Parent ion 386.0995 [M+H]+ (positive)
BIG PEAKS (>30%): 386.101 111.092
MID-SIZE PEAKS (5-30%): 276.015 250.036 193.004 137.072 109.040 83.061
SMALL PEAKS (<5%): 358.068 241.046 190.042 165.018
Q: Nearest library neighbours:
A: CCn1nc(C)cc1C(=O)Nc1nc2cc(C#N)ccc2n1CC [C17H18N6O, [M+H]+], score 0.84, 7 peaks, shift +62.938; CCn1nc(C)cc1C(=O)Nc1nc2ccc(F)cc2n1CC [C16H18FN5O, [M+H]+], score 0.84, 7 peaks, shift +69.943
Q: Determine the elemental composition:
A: C16H15ClF3N5O
Q: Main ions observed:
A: 276.015 C10H6ClF3N3O+, 111.092 C6H11N2+, 83.061 C4H7N2+
Q: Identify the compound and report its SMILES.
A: FC(F)(F)Cn1c(NC(=O)c2cc(C)nn2CC)nc2c(Cl)cccc21
Q: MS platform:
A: Bruker timsTOF Pro 2
Q: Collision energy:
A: 20/40/60 eV combined
Q: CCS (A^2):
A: 186.8
